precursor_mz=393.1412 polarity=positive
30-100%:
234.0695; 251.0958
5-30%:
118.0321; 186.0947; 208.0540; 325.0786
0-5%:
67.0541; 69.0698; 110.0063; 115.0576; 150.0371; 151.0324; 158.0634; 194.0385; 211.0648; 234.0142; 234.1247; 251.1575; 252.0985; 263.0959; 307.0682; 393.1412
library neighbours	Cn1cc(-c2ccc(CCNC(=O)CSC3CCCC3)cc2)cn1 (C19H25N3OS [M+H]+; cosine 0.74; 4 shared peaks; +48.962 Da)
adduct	[M+H]+
formula	C18H24N4O2S2
precursor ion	C18H25N4O2S2+
fragments	325.0786 C13H17N4O2S2+, 251.0958 C11H15N4OS+, 234.0695 C11H12N3OS+, 186.0947 C9H16NOS+, 118.0321 C4H8NOS+
smiles	O=C(CSC1CCCC1)NCCn1nc(-c2cccs2)n(C2CC2)c1=O
instrument	Orbitrap ID-X
collision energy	NCE 30%
